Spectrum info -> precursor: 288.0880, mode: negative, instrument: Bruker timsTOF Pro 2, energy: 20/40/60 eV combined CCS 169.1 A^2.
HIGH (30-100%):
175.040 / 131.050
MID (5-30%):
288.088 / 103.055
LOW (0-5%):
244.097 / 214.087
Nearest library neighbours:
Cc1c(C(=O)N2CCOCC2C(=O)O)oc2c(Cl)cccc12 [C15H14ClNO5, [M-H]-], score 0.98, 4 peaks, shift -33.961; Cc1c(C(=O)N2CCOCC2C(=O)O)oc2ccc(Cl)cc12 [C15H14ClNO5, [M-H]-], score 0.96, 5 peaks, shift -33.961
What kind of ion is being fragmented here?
[M-H]-
Provide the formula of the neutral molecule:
C15H15NO5
Deduce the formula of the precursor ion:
C15H14NO5-
Fragmentation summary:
131.050 C9H7O-; 103.055 C8H7-
What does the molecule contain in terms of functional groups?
carboxylic acid; amide; benzene ring; morpholine; furan
Annotated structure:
Cc1c(C(=O)N2CCOCC2C(=O)O)oc2ccccc12
